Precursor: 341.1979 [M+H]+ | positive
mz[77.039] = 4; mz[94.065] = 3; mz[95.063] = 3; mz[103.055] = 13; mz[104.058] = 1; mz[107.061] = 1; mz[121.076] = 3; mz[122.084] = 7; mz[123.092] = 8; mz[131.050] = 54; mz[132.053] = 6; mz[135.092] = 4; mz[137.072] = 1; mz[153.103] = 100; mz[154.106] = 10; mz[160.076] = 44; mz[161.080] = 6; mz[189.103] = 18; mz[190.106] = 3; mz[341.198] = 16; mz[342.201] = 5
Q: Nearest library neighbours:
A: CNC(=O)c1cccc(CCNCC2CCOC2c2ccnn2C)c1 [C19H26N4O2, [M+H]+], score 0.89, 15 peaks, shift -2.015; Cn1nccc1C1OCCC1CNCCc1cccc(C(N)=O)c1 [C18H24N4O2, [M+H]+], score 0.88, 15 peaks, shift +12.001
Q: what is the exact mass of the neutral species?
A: 340.1899
Q: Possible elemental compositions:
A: C19H24N4O2 (+2.1 ppm), C18H29ClN2O2 (-3.3 ppm), C13H26F2N4O4 (-4.7 ppm); 39 CHNOPSFCl formulas within 10 ppm
Q: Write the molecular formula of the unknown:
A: C19H24N4O2
Q: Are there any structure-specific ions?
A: 77.039 = phenyl
Q: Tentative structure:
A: c1(C2OCCC2CNCc2ccc3c(c2)C(=O)NCC3)ccnn1C
Q: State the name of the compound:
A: 7-[({[(2R,3S)-2-(1-methyl-1H-pyrazol-5-yl)oxolan-3-yl]methyl}amino)methyl]-1,2,3,4-tetrahydroisoquinolin-1-one
Q: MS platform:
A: Bruker timsTOF Pro 2
Q: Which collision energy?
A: stepped 20/40/60 eV
Q: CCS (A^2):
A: 176.1
